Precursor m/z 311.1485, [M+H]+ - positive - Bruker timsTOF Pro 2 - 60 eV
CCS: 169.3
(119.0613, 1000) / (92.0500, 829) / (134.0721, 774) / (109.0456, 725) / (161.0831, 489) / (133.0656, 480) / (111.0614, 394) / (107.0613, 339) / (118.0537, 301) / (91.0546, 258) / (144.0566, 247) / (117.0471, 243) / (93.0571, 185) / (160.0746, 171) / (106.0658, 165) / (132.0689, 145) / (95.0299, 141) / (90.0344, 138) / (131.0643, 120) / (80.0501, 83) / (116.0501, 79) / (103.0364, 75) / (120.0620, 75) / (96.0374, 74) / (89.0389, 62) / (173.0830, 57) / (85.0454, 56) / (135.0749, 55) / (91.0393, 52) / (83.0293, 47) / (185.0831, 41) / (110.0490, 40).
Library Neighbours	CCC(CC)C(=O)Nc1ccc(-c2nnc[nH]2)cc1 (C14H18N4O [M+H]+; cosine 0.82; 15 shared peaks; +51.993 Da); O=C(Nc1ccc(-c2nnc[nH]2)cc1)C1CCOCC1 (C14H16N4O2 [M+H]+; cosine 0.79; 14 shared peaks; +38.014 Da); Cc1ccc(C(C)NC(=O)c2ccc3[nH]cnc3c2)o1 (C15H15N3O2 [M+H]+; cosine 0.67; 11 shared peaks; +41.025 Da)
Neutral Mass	310.1405
Candidate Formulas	C11H23ClN4O4 (+1.4 ppm), C15H17F3N4 (+2.2 ppm), C12H19ClN8 (-2.9 ppm), C14H21F3O4 (+6.5 ppm), C10H20F2N6OS (+8.0 ppm); 31 CHNOPSFCl formulas within 10 ppm
Formula	C15H17F3N4
Fragments	161.0831 C8H9N4+, 160.0746 C8H8N4+, 144.0566 C8H6N3+, 111.0614 C7H8F+, 109.0456 C7H6F+, 106.0658 C7H8N+, 92.0500 C6H6N+, 90.0344 C6H4N+
Rdbe	8
Groups	aniline nitrogen; benzene ring; trifluoromethyl
Smiles	FC(F)(F)C1CCCC(Nc2cccc(-c3nnc[nH]3)c2)C1
